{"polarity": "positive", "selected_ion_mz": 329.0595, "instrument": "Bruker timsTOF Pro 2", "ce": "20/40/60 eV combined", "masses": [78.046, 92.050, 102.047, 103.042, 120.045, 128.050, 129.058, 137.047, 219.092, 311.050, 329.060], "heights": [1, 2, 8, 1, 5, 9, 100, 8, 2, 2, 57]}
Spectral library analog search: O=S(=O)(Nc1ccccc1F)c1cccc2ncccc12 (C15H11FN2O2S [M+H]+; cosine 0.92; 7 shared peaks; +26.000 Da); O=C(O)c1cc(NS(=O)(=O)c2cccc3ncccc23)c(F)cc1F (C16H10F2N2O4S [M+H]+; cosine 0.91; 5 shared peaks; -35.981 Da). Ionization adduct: [M+H]+. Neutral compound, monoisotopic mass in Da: 328.0518. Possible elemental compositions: C16H12N2O4S (+1.4 ppm), C10H15Cl2FN4O3 (+5.2 ppm), C12H12N2O9 (-6.3 ppm); 97 CHNOPSFCl formulas within 10 ppm. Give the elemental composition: C16H12N2O4S. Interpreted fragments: 137.047 C7H7NO2+, 129.058 C9H7N+, 128.050 C9H6N+. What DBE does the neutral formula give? 12. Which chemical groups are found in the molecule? carboxylic acid, aniline nitrogen, sulfonamide, benzene ring, pyridine. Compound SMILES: O=C(O)c1cccc(NS(=O)(=O)c2cccc3ncccc23)c1.
